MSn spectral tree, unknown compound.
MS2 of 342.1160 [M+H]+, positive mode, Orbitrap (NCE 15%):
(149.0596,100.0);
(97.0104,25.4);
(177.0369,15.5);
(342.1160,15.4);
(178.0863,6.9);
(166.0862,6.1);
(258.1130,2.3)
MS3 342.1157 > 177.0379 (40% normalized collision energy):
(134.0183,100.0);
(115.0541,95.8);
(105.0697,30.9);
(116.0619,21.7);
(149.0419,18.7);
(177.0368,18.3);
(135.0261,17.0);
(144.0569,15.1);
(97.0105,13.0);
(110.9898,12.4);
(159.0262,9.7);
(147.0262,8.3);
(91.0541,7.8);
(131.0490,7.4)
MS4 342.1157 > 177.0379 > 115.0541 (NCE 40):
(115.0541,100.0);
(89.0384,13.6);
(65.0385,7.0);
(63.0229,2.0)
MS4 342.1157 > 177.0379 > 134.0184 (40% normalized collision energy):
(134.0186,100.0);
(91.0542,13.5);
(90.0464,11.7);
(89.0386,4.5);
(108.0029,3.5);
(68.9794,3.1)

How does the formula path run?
C19H20NO3S+ -(C9H11NO2)-> C10H9OS+ -(CH2OS)-> C9H7+
C19H20NO3S+ -(C9H11NO2)-> C10H9OS+ -(C2H3O)-> C8H6S+
Q: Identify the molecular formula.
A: C19H19NO3S
Q: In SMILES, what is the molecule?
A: CCOc1ccccc1C(=O)N(Cc1ccoc1)Cc1cccs1
